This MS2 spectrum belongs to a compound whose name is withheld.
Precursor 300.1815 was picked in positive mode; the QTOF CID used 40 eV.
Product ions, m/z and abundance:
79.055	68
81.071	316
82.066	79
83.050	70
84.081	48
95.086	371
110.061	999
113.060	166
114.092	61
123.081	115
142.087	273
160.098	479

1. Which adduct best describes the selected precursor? [M+H]+
2. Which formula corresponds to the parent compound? C15H25NO5
3. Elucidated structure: COCC1(C(=O)O)CCN(C(=O)CCC2CCC(C)O2)C1
